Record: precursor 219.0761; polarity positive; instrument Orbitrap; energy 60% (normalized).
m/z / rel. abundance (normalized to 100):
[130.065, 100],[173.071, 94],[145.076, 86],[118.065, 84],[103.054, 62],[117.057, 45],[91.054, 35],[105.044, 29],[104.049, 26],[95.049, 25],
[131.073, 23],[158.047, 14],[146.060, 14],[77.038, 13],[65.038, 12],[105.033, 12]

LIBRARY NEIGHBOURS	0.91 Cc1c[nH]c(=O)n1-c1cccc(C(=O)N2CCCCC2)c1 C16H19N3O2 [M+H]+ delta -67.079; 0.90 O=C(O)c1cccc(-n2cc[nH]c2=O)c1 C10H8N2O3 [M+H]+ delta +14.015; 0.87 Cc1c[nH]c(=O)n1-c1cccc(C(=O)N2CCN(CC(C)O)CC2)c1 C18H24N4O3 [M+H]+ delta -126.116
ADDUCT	[M+H]+
FORMULA	C11H10N2O3
NEUTRAL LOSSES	CH2O2 (formic acid (or H2O + CO)) to 173.071
DIAGNOSTIC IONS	105.033 = benzoyl; 77.038 = phenyl
SMILES	Cc1c[nH]c(=O)n1-c1cccc(C(=O)O)c1
NAME	3-(5-methyl-2-oxo-2,3-dihydro-1H-imidazol-1-yl)benzoic acid
